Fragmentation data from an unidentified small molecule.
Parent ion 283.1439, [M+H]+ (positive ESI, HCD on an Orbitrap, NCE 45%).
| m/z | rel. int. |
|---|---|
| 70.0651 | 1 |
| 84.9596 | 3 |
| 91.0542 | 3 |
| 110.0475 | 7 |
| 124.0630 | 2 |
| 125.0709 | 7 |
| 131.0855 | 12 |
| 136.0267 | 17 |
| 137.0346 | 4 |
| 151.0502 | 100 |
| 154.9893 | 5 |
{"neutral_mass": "282.1368", "precursor_ion": "C17H19N2O2+", "fragments": "151.0502 C7H7N2O2+, 137.0346 C6H5N2O2+, 136.0267 C6H4N2O2+, 131.0855 C10H11+, 125.0709 C6H9N2O+, 110.0475 C5H6N2O+, 91.0542 C7H7+", "diagnostic_ions": "91.0542 = benzyl/tropylium", "formula": "C17H18N2O2", "rdbe": "10", "groups": "amide, methoxy, benzene ring, pyridine", "smiles": "COc1ccc(NC(=O)C(c2ccccc2)C2CC2)cn1"}
